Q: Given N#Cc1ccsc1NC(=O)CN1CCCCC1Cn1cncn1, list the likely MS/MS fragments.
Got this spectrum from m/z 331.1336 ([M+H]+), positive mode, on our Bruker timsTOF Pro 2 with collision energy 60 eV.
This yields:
- > 30 %: 81.071 [C6H9+], 82.066 [C5H8N+], 110.097 [C7H12N+], 137.018 [C6H5N2S+]
- 5–30 %: 77.039 [C6H5+], 79.055 [C6H7+], 80.051 [C5H6N+], 96.082 [C6H10N+], 110.007 [C5H4NS+], 122.097 [C8H12N+], 138.092 [C8H12NO+], 139.100
Ion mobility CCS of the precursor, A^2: 174.6
